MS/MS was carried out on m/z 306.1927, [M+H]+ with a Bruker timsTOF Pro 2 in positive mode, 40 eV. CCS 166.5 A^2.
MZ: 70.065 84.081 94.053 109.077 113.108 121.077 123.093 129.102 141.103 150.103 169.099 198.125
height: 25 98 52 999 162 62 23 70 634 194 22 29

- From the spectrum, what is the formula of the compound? C15H23N5O2
- Identify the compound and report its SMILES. Cn1cnc2c1CCN(CC(=O)NC1CCCCNC1=O)C2
- Which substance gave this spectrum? 2-{1-methyl-1H,4H,5H,6H,7H-imidazo[4,5-c]pyridin-5-yl}-N-(2-oxoazepan-3-yl)acetamide
